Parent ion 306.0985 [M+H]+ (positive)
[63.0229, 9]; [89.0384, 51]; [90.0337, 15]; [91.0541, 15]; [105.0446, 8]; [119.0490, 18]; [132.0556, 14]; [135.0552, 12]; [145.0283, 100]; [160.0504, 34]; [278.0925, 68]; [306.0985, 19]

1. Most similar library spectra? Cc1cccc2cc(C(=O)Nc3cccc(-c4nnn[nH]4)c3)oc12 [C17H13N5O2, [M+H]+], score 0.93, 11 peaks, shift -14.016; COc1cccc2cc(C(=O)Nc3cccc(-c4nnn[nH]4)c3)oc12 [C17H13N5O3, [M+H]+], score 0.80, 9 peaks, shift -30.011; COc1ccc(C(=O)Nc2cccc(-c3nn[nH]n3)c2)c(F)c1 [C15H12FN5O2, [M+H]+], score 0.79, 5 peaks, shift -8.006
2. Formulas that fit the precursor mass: C16H11N5O2 (-0.2 ppm), C8H21ClN3O5P (+1.6 ppm), C13H15ClF3N3 (+1.8 ppm); 24 CHNOPSFCl formulas within 5 ppm
3. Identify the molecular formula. C16H11N5O2
4. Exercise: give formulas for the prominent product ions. 145.0283 C9H5O2+, 119.0490 C8H7O+, 91.0541 C7H7+, 90.0337 C6H4N+, 89.0384 C7H5+
5. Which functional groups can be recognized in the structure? amide; benzene ring; furan
6. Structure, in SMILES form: O=C(Nc1cccc(-c2nn[nH]n2)c1)c1cc2ccccc2o1
7. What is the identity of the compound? N-[3-(1H-1,2,3,4-tetrazol-5-yl)phenyl]-1-benzofuran-2-carboxamide
8. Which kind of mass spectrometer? Orbitrap ID-X, MSn scans merged into one pseudo-MS2
9. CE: stepped or merged NCE 15/20/30/40/60
